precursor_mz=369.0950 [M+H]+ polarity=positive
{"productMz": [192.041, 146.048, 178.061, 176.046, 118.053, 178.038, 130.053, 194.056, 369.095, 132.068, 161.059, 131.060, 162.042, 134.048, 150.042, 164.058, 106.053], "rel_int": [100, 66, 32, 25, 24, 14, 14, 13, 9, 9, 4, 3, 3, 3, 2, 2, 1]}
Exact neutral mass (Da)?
368.0869
Formula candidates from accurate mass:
C11H15F3N6O3S (-0.3 ppm), C11H21ClF3N2O4P (-0.6 ppm), C16H12N6O5 (+2.2 ppm); 72 CHNOPSFCl formulas within 5 ppm
What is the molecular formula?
C16H12N6O5
Any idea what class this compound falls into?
Organoheterocyclic compounds > Benzimidazoles
SMILES:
[nH]1c(COCc2nc3ccc([N+](=O)[O-])cc3[nH]2)nc2ccc([N+](=O)[O-])cc12
MS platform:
Orbitrap ID-X
CE:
stepped or merged NCE 20/30/60
